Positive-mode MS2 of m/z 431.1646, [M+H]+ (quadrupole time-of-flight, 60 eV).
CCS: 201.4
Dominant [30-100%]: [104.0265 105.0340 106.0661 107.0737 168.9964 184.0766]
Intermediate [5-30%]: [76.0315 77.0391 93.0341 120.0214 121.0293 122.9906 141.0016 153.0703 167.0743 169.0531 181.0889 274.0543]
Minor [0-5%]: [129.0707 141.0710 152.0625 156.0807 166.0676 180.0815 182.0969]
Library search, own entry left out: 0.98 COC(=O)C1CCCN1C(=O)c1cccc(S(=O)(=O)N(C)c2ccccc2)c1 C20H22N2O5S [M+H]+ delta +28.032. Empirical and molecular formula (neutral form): C22H26N2O5S. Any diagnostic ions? 105.0340 = benzoyl, 77.0391 = phenyl. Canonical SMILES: C1CN(C(=O)c2cccc(S(=O)(=O)N(C)c3ccccc3)c2)CCC1C(=O)OCC.
